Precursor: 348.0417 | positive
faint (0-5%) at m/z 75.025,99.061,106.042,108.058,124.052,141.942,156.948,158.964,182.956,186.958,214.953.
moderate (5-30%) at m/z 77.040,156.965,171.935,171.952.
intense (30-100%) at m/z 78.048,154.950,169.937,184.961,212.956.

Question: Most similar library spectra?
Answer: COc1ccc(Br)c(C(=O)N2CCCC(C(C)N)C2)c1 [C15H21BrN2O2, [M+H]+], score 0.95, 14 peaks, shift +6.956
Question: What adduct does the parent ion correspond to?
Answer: [M+H]+
Question: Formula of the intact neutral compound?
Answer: C14H16BrF2NO2
Question: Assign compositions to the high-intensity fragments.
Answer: 212.956 C8H6BrO2+; 99.061 C6H8F+
Question: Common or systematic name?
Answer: 2-bromo-N-[(2,2-difluorocyclopentyl)methyl]-5-methoxybenzamide
Question: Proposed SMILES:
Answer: COc1ccc(Br)c(C(=O)NCC2CCCC2(F)F)c1
Question: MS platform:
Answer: Bruker timsTOF Pro 2
Question: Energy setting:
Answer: 60 eV
Question: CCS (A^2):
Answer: 165.2
